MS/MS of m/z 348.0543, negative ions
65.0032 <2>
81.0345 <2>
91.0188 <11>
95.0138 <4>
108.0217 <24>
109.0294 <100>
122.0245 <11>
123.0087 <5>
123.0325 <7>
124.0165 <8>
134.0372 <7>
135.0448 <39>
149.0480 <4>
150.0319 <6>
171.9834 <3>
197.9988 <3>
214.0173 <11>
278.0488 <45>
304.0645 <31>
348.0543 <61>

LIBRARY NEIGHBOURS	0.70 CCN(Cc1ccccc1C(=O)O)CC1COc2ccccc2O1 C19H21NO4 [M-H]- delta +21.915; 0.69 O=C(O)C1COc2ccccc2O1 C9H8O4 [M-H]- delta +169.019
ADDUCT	[M-H]-
CANDIDATE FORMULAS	C16H15NO6S (-1.2 ppm), C13H13F2NO8 (+1.9 ppm), C8H18F2N5O2PS2 (+2.3 ppm), C14H12ClF4N3O (+3.1 ppm), C8H15Cl2F2N7O2 (-4.8 ppm); 47 CHNOPSFCl formulas within 5 ppm
FORMULA	C16H15NO6S
FRAGMENTS	278.0488 C13H12NO4S-, 135.0448 C8H7O2-, 109.0294 C6H5O2-
RDBE	10
SMILES	O=C(O)c1ccc(CNS(=O)(=O)c2ccc3c(c2)OCCO3)cc1
INSTRUMENT	Orbitrap ID-X, MSn scans merged into one pseudo-MS2
COLLISION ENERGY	merged NCE 20/30/40/60
